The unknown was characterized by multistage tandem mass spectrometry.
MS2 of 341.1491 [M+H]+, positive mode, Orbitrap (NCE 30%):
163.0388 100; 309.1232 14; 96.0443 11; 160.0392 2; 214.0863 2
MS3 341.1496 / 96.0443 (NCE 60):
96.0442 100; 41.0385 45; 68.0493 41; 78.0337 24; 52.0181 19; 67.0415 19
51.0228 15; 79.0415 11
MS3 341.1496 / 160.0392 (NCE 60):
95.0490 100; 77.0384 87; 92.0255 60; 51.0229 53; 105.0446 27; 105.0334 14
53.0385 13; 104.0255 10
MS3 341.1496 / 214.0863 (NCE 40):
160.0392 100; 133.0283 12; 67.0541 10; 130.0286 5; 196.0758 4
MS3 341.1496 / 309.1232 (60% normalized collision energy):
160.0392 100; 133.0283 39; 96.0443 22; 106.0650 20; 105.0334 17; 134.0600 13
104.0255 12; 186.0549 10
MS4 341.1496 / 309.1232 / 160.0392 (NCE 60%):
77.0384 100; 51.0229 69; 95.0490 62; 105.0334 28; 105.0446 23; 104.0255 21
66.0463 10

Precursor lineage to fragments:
C19H21N2O4+, minus C14H15NO3 gives C5H6NO+
C19H21N2O4+, minus C10H15NO2 gives C9H6NO2+
C19H21N2O4+, minus C6H9NO2 gives C13H12NO2+
C19H21N2O4+, minus CH4O gives C18H17N2O3+, minus C9H11NO gives C9H6NO2+
formula: C19H20N2O4
smiles: COC(=O)c1ccccc1C(=O)N1CCC(Oc2cccnc2)CC1
